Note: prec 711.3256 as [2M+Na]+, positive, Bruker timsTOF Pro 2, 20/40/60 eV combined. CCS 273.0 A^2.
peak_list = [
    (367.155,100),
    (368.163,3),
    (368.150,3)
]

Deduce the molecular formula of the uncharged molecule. C18H24N4OS
